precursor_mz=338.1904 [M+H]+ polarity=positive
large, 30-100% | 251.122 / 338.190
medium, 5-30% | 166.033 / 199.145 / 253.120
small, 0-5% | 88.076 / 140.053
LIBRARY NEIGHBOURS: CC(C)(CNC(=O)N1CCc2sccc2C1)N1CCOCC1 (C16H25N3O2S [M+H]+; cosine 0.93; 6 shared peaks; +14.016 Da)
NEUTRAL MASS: 337.1824
CANDIDATE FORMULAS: C12H22F3N7O (-2.0 ppm), C17H27N3O2S (+2.2 ppm), C14H26ClF2N5 (-4.0 ppm); 30 CHNOPSFCl formulas within 10 ppm
FORMULA: C17H27N3O2S
FRAGMENTS: 251.122 C13H19N2OS+, 199.145 C10H19N2O2+, 166.033 C8H8NOS+, 140.053 C7H10NS+, 88.076 C4H10NO+
RDBE: 6
SMILES: O=C(NCC(C)(CC)N1CCOCC1)N1CCc2sccc2C1
NAME: N-[2-methyl-2-(morpholin-4-yl)butyl]-4H,5H,6H,7H-thieno[3,2-c]pyridine-5-carboxamide
INSTRUMENT: Bruker timsTOF Pro 2
COLLISION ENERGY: 20 eV
CCS: 182.3
